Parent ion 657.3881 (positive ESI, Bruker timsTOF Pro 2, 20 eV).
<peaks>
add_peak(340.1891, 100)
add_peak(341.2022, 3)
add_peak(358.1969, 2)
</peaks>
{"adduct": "[2M+Na]+", "formula": "C19H27NO3", "fragments": "340.1891 C19H27NNaO3+"}
